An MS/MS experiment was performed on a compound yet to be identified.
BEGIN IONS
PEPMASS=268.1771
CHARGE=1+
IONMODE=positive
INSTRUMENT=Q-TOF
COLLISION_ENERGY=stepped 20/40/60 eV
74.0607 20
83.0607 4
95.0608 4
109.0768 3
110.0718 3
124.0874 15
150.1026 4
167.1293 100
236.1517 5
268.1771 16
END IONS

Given [M+H]+, one obtains M = 268.1771 - 1.0073 = 267.1698 Da.
Exam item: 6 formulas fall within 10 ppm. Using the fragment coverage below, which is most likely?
C12H21N5O2 +1.1 ppm, 100%
C9H22FN5O3 -3.2 ppm, 16%
C10H26N3O3P -5.1 ppm, 16%
C11H26ClN3O2 -5.7 ppm, 16%
C11H25NO6 +6.1 ppm, 16%
A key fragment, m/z 83.0607, matches C4H7N2+ derived from C12H21N5O2 and has no counterpart in C11H25NO6.
Since C12H21N5O2 explains more fragment intensity than any rival, it was chosen (+1.1 ppm, RDBE 5).
Fragment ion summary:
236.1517 C11H18N5O+, loss of methanol (CH4O)
167.1293 C8H15N4+, loss of C4H7NO2
124.0874 C6H10N3+, loss of C6H12N2O2
83.0607 C4H7N2+, loss of C8H15N3O2
74.0607 C3H8NO+, loss of C9H14N4O
Structure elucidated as C1CN(c2cnn(C)c2)CCN1C(=O)C(N)COC; its formula is C12H21N5O2.
